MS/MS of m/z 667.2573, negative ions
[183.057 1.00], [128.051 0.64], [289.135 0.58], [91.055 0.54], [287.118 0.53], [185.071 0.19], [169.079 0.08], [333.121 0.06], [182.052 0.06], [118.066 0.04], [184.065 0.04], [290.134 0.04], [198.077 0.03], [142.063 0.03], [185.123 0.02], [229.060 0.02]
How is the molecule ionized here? [2M-H]-
Which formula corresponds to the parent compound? C20H18N2O3
Top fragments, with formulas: 289.135 C19H17N2O-; 287.118 C19H15N2O-; 185.071 C11H9N2O-; 183.057 C11H7N2O-; 169.079 C11H9N2-; 128.051 C9H6N-; 118.066 C8H8N-; 91.055 C7H7-
SMILES: O=C(O)CN(CCc1ccccc1)C(=O)c1cccc2cnccc12
Instrument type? Bruker timsTOF Pro 2
Energy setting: 60 eV
CCS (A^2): 256.8
